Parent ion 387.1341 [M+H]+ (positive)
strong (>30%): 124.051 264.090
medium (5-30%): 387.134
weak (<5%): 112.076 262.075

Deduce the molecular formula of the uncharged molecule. C18H19ClN6O2. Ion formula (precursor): C18H20ClN6O2+. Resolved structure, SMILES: Cn1ccc(NC(=O)N2CCCC(c3nc(-c4ccc(Cl)cc4)no3)C2)n1. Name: 3-[3-(4-chlorophenyl)-1,2,4-oxadiazol-5-yl]-N-(1-methyl-1H-pyrazol-3-yl)piperidine-1-carboxamide. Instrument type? Bruker timsTOF Pro 2. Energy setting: 20 eV. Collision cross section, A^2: 187.6.
